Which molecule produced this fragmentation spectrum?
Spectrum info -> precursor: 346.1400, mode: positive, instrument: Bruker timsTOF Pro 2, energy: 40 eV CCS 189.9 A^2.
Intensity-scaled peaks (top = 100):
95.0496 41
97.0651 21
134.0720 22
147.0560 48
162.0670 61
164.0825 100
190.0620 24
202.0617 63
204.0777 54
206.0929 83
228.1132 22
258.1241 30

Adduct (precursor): [M+H]+. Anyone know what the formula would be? C17H19N3O5. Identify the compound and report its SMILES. Cc1nc(COc2ccc(NC(=O)C3(C(=O)O)CC3(C)C)cc2)no1. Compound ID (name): 2,2-dimethyl-1-({4-[(5-methyl-1,2,4-oxadiazol-3-yl)methoxy]phenyl}carbamoyl)cyclopropane-1-carboxylic acid.
